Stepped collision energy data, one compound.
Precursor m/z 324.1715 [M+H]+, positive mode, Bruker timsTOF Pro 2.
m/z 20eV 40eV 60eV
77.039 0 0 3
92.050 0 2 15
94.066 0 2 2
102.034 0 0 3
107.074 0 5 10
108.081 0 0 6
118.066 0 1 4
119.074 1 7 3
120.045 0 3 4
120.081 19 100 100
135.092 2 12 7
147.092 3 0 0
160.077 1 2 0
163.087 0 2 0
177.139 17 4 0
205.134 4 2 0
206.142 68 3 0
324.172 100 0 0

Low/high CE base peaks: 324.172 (C19H22N3O2+) / 120.081 (C8H10N+).
formula: C19H21N3O2
smiles: Cc1cccc(CCNC(=O)C(C)(C)Oc2ccc(C#N)cc2)n1
